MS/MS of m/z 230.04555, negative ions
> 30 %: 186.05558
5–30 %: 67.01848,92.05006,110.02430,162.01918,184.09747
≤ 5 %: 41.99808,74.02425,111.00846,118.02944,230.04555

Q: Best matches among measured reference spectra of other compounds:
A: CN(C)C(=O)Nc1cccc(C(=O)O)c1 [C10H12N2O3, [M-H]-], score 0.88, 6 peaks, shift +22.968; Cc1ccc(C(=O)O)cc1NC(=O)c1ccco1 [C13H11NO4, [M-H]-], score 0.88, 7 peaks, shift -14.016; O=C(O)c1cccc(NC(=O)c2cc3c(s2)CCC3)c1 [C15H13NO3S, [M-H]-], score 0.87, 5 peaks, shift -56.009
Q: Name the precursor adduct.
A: [M-H]-
Q: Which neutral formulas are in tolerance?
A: C12H9NO4 (-1.4 ppm), C7H9F4NO3 (+4.2 ppm), C5H15ClN3O3P (-4.9 ppm); 7 CHNOPSFCl formulas within 5 ppm
Q: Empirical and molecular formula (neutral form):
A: C12H9NO4
Q: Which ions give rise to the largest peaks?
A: 186.05558 C11H8NO2-, 162.01918 C8H4NO3-, 110.02430 C5H4NO2-, 92.05006 C6H6N-, 67.01848 C4H3O-
Q: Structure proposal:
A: N(C(=O)c1ccco1)c1cccc(C(=O)O)c1
Q: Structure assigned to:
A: 3-(furan-2-amido)benzoic acid
Q: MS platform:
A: Orbitrap ID-X
Q: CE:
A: NCE 30
